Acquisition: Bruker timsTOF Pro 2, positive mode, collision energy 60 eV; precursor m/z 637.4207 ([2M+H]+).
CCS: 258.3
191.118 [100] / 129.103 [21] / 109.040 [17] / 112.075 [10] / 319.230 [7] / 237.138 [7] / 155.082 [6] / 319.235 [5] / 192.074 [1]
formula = C17H26N4O2
precursor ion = C34H53N8O4+
smiles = Cc1c(C(=O)N2CC(C)C(C(N)=O)C2)cnn1C1CCCCC1
